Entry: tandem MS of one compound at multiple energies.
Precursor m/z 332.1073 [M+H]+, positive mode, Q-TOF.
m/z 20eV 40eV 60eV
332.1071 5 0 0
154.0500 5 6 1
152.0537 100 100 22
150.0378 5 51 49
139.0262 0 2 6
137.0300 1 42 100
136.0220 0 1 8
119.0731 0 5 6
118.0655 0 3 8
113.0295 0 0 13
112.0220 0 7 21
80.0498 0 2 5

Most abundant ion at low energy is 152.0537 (C8H10NS+); at high energy it is 137.0300 (C7H7NS+).
{"fragments": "152.0537 C8H10NS+, 150.0378 C8H8NS+, 137.0300 C7H7NS+, 113.0295 C5H7NS+, 112.0220 C5H6NS+", "formula": "C16H17N3O3S", "smiles": "Cc1csc(C(NC(=O)c2ccc(C(=O)O)c(C)n2)C2CC2)n1"}
